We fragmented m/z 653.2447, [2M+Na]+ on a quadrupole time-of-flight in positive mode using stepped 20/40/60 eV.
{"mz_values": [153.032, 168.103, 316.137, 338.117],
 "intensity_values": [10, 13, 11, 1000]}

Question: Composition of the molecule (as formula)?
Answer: C18H18FNO3
Question: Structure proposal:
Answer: COc1cccc(C2(NC(=O)c3cccc(OC)c3F)CC2)c1
